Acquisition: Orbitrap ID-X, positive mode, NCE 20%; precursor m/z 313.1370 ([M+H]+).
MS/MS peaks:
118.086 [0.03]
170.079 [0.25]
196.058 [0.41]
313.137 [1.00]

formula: C12H19F3N2O4
smiles: O=C(NCC1COCCO1)N1CCC(O)(C(F)(F)F)CC1
